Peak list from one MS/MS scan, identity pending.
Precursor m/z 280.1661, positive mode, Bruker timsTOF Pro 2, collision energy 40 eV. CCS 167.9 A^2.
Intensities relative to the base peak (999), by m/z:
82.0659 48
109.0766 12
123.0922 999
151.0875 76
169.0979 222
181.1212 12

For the [M+H]+ case the neutral comes to 280.1661 - 1.0073 = 279.1588 Da.
The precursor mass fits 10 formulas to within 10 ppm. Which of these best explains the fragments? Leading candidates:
C14H21N3O3 +1.9 ppm, 100%
C12H26NO4P -4.0 ppm, 99%
C8H22N7O2P +5.6 ppm, 100%
C12H18FN7 -7.0 ppm, 78%
Parsimony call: C14H21N3O3 (+1.9 ppm, RDBE 6) beats C8H22N7O2P, which covers the fragments equally but needs more heteroatom kinds.
Candidate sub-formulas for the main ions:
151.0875 C8H11N2O+, loss of C6H11NO2
123.0922 C7H11N2+, loss of C7H11NO3
82.0659 C5H8N+, loss of C9H14N2O3
The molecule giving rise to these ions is Cc1nn(C)c(C)c1CC(=O)N(CC(=O)O)CC1CC1 (C14H21N3O3).
